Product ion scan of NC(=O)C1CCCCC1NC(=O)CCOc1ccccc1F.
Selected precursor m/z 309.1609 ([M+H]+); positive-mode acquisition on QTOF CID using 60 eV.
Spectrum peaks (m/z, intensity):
big peaks [>30%]: m/z 81.070 [C6H9+] 79.054 [C6H7+]
mid-size peaks [5-30%]: m/z 109.065 95.030 [C6H4F+] 77.039 [C6H5+] 97.046 [C6H6F+] 125.040 [C7H6FO+] 98.098 [C6H12N+]
small peaks [<5%]: m/z 83.085 [C6H11+] 126.092 [C7H12NO+]
Ion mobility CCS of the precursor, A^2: 168.5
